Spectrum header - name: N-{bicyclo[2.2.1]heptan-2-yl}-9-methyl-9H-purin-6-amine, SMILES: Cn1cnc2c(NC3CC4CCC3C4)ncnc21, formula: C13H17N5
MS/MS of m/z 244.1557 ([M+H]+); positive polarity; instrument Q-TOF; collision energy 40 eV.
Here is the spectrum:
strong (>30%): 95.0857 150.0782
medium (5-30%): 67.0542 93.0701 108.0558 133.0514
weak (<5%): 123.0667 244.1561
